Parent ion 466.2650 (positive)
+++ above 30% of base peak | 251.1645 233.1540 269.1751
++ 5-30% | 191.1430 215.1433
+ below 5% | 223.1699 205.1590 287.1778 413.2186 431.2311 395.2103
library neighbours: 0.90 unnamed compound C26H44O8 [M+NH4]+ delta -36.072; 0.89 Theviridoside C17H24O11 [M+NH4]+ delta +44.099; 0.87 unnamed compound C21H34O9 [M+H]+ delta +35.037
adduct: [M+NH4]+
neutral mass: 448.2308
formula: C21H36O10
np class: Terpenoids / Sesquiterpenoids / Guaiane sesquiterpenoids
smiles: C(O)C1(O)CCC(C(C)(C)OC2OC(CO)C(O)C(O)C2O)CC2C1CC(=O)C2(C)O
name: Atractyloside A
instrument: Orbitrap ID-X
collision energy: 15% (normalized)
